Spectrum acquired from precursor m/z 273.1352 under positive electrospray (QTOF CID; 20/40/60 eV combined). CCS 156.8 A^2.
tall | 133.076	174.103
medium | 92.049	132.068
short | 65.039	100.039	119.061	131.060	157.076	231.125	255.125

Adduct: [M+H]+
Formula: C14H16N4O2
Precursor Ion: C14H17N4O2+
Smiles: CC(=O)NCC(=O)Nc1ccccc1-n1nccc1C
